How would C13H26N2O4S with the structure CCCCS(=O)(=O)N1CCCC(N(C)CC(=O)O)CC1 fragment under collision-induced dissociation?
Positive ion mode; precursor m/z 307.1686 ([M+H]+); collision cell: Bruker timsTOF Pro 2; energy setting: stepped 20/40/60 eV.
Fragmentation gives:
218.122	999	C10H20NO2S+
164.075	230	C6H14NO2S+
307.169	158	C13H27N2O4S+
98.097	123	C6H12N+
96.081	48	C6H10N+
162.059	45	C6H12NO2S+
97.089	35	C6H11N+
CCS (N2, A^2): 168.4
